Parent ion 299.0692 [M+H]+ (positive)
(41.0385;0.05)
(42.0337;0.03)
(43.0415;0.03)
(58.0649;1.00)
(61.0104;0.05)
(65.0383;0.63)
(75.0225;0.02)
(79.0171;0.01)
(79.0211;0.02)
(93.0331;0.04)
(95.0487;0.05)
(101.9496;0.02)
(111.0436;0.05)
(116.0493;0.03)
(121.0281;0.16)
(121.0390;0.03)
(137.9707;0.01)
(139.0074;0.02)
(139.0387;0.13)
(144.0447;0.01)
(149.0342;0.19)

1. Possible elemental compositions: C12H14N2O5S (-1.4 ppm), C7H15ClN6O3S (+1.5 ppm), C8H10F4N6S (-1.5 ppm), C7H14F4N2O4S (+3.0 ppm), C18H9F3O (+4.6 ppm); 30 CHNOPSFCl formulas within 5 ppm
2. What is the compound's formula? C12H14N2O5S
3. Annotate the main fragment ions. 121.0281 C7H5O2+, 95.0487 C6H7O+, 93.0331 C6H5O+, 58.0649 C3H8N+, 42.0337 C2H4N+, 41.0385 C3H5+
4. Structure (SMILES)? O=C(CNS(=O)(=O)c1ccc(C(=O)O)cc1)NC1CC1
5. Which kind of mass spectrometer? Orbitrap ID-X
6. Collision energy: 60% (normalized)
